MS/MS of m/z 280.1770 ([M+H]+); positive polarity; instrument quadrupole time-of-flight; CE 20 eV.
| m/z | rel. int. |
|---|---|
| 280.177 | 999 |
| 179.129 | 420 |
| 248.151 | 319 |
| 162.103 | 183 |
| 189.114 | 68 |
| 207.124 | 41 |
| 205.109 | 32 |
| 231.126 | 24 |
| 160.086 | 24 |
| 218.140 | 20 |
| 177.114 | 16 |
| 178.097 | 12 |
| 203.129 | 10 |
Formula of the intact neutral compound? C13H21N5O2. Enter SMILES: C1C(NC(=O)C(N)COC)CCCN1c1cccnn1.
